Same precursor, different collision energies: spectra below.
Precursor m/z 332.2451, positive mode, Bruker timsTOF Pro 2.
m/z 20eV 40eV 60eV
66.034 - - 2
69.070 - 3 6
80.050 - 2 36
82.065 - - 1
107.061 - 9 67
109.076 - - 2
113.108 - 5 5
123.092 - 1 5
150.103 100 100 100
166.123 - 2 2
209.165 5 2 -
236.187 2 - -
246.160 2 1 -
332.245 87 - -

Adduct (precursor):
[M+H]+
Best-fit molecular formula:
C18H29N5O
2D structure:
Cc1cnc(C)c(NCCN2CCN(C(=O)C3CCCC3)CC2)n1
